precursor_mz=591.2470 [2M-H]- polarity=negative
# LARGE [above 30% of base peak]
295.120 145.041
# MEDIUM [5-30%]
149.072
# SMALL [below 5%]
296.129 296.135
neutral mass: 296.1273
formula: C16H16N4O2
fragments: 295.120 C16H15N4O2-, 149.072 C8H9N2O-, 145.041 C8H5N2O-
smiles: O=C(CCc1ccncc1)NCc1ccc2[nH]c(=O)[nH]c2c1
instrument: Bruker timsTOF Pro 2
collision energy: 40 eV
ccs: 237.5
